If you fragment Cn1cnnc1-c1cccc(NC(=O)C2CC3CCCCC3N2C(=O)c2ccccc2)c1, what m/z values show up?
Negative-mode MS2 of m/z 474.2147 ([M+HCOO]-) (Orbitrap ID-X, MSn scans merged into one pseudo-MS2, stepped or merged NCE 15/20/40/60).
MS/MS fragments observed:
strong (>30%): 428.2092 [C25H26N5O2-] 173.0829 [C9H9N4-]
medium (5-30%): 158.0596 [C8H6N4-] 199.0623 [C10H7N4O-] 171.0675 [C9H7N4-]
weak (<5%): 228.1392 [C15H18NO-] 307.1563 [C18H19N4O-] 254.1185 [C16H16NO2-] 41.9983 [CNO-] 117.0458 277.1092 [C16H13N4O-] 120.0452 [C7H6NO-] 55.0298 146.0608 [C9H8NO-] 44.9977 173.0481
